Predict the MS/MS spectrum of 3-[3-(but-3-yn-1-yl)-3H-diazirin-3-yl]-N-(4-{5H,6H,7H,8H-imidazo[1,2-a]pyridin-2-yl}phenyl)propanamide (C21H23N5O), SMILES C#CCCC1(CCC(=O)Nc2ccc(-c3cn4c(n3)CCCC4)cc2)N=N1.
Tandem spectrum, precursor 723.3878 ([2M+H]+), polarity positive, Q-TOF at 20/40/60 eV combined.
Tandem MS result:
213.127, 11% / 240.113, 3% / 254.129, 6% / 334.192, 100% / 362.197, 68%
CCS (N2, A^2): 275.1
